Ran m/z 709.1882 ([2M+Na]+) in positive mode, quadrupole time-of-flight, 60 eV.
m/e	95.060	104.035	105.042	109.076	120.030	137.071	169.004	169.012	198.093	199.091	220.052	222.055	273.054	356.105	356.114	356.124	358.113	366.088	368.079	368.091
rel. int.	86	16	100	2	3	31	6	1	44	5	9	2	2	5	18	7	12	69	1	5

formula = C17H17N3O3S
fragments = 366.088 C17H17N3NaO3S+; 169.004 C4H6N2NaO2S+; 105.042 C4H6N2Na+
rdbe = 11
smiles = CN(c1ccc(Oc2ccccc2)cc1)S(=O)(=O)c1cn(C)cn1
